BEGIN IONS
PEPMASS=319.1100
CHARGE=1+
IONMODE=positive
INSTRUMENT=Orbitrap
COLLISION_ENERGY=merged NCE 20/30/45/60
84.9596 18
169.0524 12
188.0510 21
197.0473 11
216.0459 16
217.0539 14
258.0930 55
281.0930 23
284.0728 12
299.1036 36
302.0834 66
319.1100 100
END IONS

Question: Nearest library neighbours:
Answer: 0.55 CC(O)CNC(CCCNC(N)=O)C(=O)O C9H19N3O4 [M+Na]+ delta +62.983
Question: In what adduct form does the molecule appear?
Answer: [M+H]+
Question: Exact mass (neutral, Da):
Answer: 318.1016
Question: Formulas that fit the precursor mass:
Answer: C9H12F6N6 (-0.1 ppm), C8H22N4O5S2 (-1.4 ppm), C16H21ClF2S (+2.1 ppm), C16H15FN2O4 (+3.6 ppm), C10H17F3N2O6 (-3.6 ppm); 32 CHNOPSFCl formulas within 5 ppm
Question: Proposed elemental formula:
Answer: C16H15FN2O4
Question: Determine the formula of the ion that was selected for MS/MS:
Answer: C16H16FN2O4+
Question: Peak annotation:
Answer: 302.0834 C16H13FNO4+, 299.1036 C16H15N2O4+, 258.0930 C15H13FNO2+
Question: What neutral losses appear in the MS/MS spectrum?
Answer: H3N (ammonia) to 302.0834, FH (hydrogen fluoride) to 299.1036
Question: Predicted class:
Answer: Organoheterocyclic compounds > Quinolines and derivatives > Quinoline carboxylic acids
Question: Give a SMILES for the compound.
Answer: CC1COc2c(C3(N)CC3)c(F)cc3c(=O)c(C(=O)O)cn1c23
Question: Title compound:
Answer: Pazufloxacin
